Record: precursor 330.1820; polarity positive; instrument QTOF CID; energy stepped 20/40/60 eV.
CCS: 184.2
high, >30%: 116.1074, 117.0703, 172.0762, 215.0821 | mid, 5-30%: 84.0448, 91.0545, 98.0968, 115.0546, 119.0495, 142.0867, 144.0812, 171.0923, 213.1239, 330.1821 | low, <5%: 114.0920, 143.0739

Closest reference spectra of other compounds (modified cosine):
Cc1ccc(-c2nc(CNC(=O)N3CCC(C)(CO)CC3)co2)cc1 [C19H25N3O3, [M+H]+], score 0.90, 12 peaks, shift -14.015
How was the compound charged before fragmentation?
[M+H]+
Possible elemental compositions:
C18H23N3O3 (+2.4 ppm), C9H28N7O2PS (-4.7 ppm), C11H20FN9O2 (+7.1 ppm), C15H27N3O3S (-7.9 ppm), C12H28ClN3O5 (+9.0 ppm); 36 CHNOPSFCl formulas within 10 ppm
Molecular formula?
C18H23N3O3
Q: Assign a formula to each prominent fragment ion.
215.0821 C12H11N2O2+, 172.0762 C11H10NO+, 116.1074 C6H14NO+
Which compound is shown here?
2,6-dimethyl-N-{[2-(4-methylphenyl)-1,3-oxazol-4-yl]methyl}morpholine-4-carboxamide
Report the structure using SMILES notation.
Cc1ccc(-c2nc(CNC(=O)N3CC(C)OC(C)C3)co2)cc1
